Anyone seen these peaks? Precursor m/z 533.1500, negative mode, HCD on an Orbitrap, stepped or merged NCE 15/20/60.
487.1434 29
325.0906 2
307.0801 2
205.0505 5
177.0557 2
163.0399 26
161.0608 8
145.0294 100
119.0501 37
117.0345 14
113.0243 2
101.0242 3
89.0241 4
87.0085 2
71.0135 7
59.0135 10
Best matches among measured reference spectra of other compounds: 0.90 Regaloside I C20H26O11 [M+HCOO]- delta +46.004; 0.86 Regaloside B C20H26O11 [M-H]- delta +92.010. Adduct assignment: [M+HCOO]-. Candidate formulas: C26H30ClO5P (-0.3 ppm), C18H31ClF6N2S2 (-0.7 ppm), C21H28O13 (-2.4 ppm), C28H26Cl2N4 (-3.4 ppm), C25H26ClF5O2 (-4.8 ppm); 204 CHNOPSFCl formulas within 5 ppm. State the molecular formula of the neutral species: C21H28O13. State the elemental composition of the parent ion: C22H29O15-. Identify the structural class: Phenylpropanoids and polyketides > Cinnamic acids and derivatives > Hydroxycinnamic acids and derivatives. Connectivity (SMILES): O=C(C=Cc1ccc(O)cc1)OCC1OC(OC2(CO)OC(CO)C(O)C2O)C(O)C(O)C1O.
